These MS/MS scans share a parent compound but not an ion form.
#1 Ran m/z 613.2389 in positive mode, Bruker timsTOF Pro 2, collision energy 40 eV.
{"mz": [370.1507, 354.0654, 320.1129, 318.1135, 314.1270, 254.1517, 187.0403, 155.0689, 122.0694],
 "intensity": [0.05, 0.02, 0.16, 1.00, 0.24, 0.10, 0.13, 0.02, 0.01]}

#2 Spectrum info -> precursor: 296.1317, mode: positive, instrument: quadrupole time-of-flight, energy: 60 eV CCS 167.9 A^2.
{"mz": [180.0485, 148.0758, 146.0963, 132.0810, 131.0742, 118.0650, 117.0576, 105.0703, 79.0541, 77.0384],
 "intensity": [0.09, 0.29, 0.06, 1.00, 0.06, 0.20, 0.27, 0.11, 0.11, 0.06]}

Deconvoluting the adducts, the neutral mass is 295.1248 from 613.2389 as [2M+Na]+; 295.1244 from 296.1317 as [M+H]+.
1. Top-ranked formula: C15H21NO3S
2. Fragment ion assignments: from the [M+H]+ precursor, 132.0810 C9H10N+; 118.0650 C8H8N+; 117.0576 C8H7N+; 105.0703 C8H9+; 79.0541 C6H7+
3. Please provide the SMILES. c1(C)cccc2c1N(S(=O)(=O)CCC1CCCO1)CC2
